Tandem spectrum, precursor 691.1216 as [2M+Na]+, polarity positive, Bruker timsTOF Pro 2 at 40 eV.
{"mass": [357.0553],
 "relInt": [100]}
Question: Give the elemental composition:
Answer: C15H15ClN4OS
